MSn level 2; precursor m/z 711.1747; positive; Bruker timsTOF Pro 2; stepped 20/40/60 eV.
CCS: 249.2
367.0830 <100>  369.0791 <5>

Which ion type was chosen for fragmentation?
[2M+Na]+
Q: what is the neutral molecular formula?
C18H17ClN2O3
